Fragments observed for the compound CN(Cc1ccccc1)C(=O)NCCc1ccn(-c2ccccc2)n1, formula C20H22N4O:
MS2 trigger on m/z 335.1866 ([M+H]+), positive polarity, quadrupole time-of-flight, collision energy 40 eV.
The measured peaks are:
high, > 30 %: 171.092 91.055
mid, 5–30 %: 214.098
low, ≤ 5 %: 144.081 130.066 122.097 118.066
CCS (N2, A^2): 180.3
